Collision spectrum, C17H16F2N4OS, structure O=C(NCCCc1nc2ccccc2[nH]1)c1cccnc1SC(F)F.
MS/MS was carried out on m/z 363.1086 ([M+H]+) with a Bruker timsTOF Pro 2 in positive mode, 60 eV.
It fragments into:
92.050 9
96.025 14
110.006 8 C5H4NS+
119.061 7 C7H7N2+
124.020 7
131.061 28
138.002 15 C6H4NOS+
159.092 100 C10H11N2+
CCS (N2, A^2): 183.8
